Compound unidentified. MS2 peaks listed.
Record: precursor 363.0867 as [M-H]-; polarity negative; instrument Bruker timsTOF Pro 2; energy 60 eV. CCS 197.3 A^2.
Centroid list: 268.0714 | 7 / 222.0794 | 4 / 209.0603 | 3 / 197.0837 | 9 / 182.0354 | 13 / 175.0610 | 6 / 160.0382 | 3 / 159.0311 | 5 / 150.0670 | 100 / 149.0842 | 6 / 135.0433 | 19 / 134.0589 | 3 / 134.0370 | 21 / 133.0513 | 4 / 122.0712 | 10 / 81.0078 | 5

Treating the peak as [M-H]- leaves a neutral of 363.0867 + 1.0073 = 364.0940 Da.
135 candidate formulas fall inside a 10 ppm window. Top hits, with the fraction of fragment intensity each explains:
C13H20N2O8S -0.2 ppm, 100%
C16H17ClN4O4 +0.4 ppm, 100%
C15H17N4O5P +0.9 ppm, 100%
C15H9FN10O -1.4 ppm, 100%
Coverage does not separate C16H17ClN4O4 from C13H20N2O8S; the formula is C16H17ClN4O4 (+0.4 ppm, RDBE 10).
Peak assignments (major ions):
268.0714 C14H10N3O3-, loss of C2H6ClNO
175.0610 C8H7N4O-, loss of C8H9ClO3
159.0311 C7H3N4O-, loss of C9H13ClO3
150.0670 C7H8N3O-, loss of C9H8ClNO3
133.0513 C6H5N4-, loss of C10H11ClO4
122.0712 C6H8N3-, loss of C10H8ClNO4
Fragment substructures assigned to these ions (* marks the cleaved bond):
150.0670 *c1c(C(C)C)n[nH]c1C(N)=O
122.0712 *Nc1c(C(C)C)n[nH]c1*
The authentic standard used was methyl 3-{[5-carbamoyl-3-(propan-2-yl)-1H-pyrazol-4-yl]carbamoyl}-4-chlorobenzoate, C16H17ClN4O4, SMILES COC(=O)c1ccc(Cl)c(C(=O)Nc2c(C(C)C)n[nH]c2C(N)=O)c1.
